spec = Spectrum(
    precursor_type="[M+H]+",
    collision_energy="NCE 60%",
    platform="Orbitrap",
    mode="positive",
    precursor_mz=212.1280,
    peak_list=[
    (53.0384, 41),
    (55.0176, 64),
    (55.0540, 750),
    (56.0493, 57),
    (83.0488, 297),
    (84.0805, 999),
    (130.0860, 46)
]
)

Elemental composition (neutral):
C11H17NO3
Any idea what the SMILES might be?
CC1CC1C(=O)N1CCCCC1C(=O)O
